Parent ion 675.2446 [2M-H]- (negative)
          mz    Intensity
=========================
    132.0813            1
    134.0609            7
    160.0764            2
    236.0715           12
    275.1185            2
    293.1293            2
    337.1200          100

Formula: C19H18N2O4
Groups: carboxylic acid, amide, lactam, benzene ring
Smiles: CN(C(=O)c1cccc(C(=O)O)c1)C1CCN(c2ccccc2)C1=O
Name: 3-[methyl(2-oxo-1-phenylpyrrolidin-3-yl)carbamoyl]benzoic acid
Instrument: Bruker timsTOF Pro 2
Collision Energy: stepped 20/40/60 eV
Ccs: 249.7
